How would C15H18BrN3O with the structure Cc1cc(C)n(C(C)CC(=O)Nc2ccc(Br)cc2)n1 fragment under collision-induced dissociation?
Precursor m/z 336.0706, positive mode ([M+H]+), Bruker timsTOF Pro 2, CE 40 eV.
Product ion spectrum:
    (240.002 16) [C10H11BrNO+]
    (169.960 18) [C6H5BrN+]
    (123.092 23) [C7H11N2+]
    (97.076 100) [C5H9N2+]
    (93.057 26) [C6H7N+]
    (69.033 25) [C4H5O+]
CCS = 174.7
